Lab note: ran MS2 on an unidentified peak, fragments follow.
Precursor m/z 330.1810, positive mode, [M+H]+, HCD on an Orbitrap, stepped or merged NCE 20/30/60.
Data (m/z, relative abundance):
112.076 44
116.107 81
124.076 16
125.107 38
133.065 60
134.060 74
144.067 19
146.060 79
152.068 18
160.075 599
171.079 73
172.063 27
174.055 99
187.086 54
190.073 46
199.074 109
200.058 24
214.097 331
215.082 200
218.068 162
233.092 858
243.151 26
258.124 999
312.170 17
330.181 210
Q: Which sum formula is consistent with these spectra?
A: C18H23N3O3
Q: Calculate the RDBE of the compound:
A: 9
Q: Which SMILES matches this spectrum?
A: COc1cccc(-c2nc(C(=O)N3CCOCC3(C)C)c(C)[nH]2)c1
